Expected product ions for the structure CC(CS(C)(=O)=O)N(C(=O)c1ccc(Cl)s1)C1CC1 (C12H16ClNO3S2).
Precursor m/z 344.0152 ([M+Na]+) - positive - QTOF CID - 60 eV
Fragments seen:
Abundant (above 30% of base peak): 144.951, 122.019
Less abundant (5-30%): 121.013, 156.985, 130.972, 121.008, 143.968
Low abundance (below 5%): 186.980, 72.986, 118.952, 173.997, 117.072, 164.056, 156.991, 116.957, 159.977, 204.074, 150.028
CCS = 174.1
